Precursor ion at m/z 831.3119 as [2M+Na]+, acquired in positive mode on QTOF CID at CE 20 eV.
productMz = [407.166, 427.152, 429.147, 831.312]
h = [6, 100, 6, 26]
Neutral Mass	404.1615
Formula	C20H25ClN4O3
Precursor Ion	C40H50Cl2N8NaO6+
